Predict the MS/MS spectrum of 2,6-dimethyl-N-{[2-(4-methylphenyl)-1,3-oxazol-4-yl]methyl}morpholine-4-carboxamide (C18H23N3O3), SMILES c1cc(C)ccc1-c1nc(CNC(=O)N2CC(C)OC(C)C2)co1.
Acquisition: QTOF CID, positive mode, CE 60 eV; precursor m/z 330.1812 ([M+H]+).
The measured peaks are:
- tall: 91.055 [C7H7+] 115.055 117.070
- medium: 84.045 [C4H6NO+] 98.097 [C6H12N+] 144.081 [C10H10N+]
